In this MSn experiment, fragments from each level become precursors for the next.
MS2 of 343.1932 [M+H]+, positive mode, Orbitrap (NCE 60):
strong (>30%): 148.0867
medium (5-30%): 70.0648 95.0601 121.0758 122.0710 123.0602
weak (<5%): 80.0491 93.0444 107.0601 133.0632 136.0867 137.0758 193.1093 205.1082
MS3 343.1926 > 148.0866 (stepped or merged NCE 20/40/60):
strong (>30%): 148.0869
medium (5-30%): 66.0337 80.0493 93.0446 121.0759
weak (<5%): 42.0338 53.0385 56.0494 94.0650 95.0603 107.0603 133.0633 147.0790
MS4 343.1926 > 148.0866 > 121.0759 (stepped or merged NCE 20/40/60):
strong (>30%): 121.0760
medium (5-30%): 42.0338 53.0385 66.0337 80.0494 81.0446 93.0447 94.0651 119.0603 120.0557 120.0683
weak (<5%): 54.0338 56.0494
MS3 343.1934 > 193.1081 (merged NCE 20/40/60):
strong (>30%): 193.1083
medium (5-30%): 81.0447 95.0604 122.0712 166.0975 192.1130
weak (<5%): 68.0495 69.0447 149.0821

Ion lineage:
C19H24FN4O+ -(C11H14FNO)-> C8H10N3+ -(CHN)-> C7H9N2+
C19H24FN4O+ -(C10H11F)-> C9H13N4O+
Formula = C19H23FN4O
Smiles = Cc1ccc(N2CC(N(C)C(=O)CCc3ccc(F)c(C)c3)C2)nn1
